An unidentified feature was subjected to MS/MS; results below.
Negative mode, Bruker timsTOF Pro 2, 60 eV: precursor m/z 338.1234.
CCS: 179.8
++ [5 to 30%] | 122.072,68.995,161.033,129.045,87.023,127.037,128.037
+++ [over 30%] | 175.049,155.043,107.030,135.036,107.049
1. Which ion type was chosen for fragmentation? [M-H]-
2. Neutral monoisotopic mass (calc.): 339.1307
3. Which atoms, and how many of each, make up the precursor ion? C15H15F3N5O-
4. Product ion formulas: 175.049 C7H6F3N2-, 155.043 C7H5F2N2-, 135.036 C7H4FN2-, 122.072 C6H8N3-, 68.995 CF3-
5. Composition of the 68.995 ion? CF3-
6. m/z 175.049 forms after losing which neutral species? C8H9N3O
7. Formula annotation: C15H16F3N5O
8. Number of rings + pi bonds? 9
9. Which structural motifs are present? amide; pyrazole; pyrimidine; trifluoromethyl
10. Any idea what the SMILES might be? CCc1ncc(NC(=O)Cn2nc(C(F)(F)F)c3c2CCC3)cn1
